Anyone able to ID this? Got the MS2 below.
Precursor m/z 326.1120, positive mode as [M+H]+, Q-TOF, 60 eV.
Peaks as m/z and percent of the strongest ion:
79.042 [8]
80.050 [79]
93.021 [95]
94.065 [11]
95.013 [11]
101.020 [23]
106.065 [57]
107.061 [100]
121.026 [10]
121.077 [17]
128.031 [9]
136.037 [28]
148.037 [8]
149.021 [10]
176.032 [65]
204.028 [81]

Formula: C15H14F3N3O2
Smiles: CC(NC(=O)c1ccc(OCC(F)(F)F)nc1)c1ccncc1
